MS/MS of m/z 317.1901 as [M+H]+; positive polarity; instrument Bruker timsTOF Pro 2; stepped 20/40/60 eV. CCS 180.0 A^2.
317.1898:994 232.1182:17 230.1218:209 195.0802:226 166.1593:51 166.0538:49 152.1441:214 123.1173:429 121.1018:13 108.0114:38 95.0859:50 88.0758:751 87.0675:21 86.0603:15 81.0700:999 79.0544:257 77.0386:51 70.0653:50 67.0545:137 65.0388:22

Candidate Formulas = C13H22F2N6O (+1.6 ppm), C15H28N2O3S (+2.4 ppm), C12H27ClF2N4O (-4.2 ppm), C10H26F2N6OS (-9.1 ppm); 21 CHNOPSFCl formulas within 10 ppm
Formula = C15H28N2O3S
Precursor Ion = C15H29N2O3S+
Smiles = O=S(=O)(CCNC1CCCC(C2CC2)C1)N1CCOCC1
